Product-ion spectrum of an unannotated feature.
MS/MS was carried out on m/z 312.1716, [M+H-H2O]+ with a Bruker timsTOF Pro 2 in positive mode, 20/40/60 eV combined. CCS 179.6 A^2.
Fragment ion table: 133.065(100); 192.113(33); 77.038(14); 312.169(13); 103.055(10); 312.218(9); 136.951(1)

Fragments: 192.113 C10H14N3O+, 133.065 C9H9O+, 103.055 C8H7+, 77.038 C6H5+
Formula: C18H23N3O3
Groups: methoxy; benzene ring; pyridine; morpholine
Smiles: COc1cccc(CNc2ccc(N3CCOCC3)cn2)c1OC
